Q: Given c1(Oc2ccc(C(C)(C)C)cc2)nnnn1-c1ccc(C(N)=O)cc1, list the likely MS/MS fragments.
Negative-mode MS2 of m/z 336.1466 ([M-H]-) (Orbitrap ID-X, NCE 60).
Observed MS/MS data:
peak_list = {
    41.998: 100,
    116.037: 76,
    292.108: 33,
    119.024: 26,
    176.046: 22,
    249.102: 15,
    133.040: 12,
    132.032: 10,
    68.014: 8,
    274.098: 8
}
